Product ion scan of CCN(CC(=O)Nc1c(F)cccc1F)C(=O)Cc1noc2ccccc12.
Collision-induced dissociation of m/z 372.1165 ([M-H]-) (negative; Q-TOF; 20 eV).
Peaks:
118.0298:51[C7H4NO-] 158.0247:70[C9H4NO2-] 193.0787:381[C10H10FN2O-] 213.0847:999[C10H11F2N2O-] 215.0831:25[C12H11N2O2-] 217.0984:157[C12H13N2O2-] 233.0731:35[C12H10FN2O2-] 243.0773:182[C13H11N2O3-] 323.0706:20[C17H10FN3O3-] 332.1037:33[C19H14N3O3-] 352.1090:41[C19H15FN3O3-] 372.1160:133[C19H16F2N3O3-]
